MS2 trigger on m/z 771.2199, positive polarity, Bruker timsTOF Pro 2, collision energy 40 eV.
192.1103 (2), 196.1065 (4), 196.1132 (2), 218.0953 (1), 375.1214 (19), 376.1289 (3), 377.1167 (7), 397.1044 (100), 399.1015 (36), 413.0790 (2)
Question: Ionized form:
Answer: [2M+Na]+
Question: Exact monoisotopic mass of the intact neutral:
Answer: 374.1146
Question: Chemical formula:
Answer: C18H19ClN4O3
Question: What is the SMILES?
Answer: N1(C(=O)c2cc(-c3cccc(Cl)c3)on2)CCCC(N2CCNC2=O)C1
Question: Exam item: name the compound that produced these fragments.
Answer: 1-{1-[5-(3-chlorophenyl)-1,2-oxazole-3-carbonyl]piperidin-3-yl}imidazolidin-2-one
